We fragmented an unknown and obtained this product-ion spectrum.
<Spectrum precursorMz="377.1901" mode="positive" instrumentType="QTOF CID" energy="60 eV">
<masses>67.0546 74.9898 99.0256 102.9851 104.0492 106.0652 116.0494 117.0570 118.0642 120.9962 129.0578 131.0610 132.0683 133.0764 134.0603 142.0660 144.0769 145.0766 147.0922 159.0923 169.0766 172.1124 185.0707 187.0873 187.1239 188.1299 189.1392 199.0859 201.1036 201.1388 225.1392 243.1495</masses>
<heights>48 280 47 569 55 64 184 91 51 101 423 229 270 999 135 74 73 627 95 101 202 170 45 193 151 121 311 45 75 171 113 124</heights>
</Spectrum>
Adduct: [M+H]+. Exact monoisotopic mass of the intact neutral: 376.1821. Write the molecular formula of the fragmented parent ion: C20H29N2O3S+. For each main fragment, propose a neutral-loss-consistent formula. 189.1392 C12H17N2+, 145.0766 C9H9N2+, 133.0764 C8H9N2+, 132.0683 C8H8N2+, 131.0610 C8H7N2+, 129.0578 C9H7N+, 102.9851 C3H3O2S+, 74.9898 C2H3OS+. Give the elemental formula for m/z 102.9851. C3H3O2S+. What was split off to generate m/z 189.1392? C8H12O3S. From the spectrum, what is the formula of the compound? C20H28N2O3S. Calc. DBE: 8. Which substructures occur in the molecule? amide; benzene ring; indole. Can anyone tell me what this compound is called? 3-(cyclopentanesulfonyl)-N-[1-(2-methylpropyl)-1H-indol-5-yl]propanamide. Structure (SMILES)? C(CS(=O)(=O)C1CCCC1)C(=O)Nc1ccc2c(ccn2CC(C)C)c1.
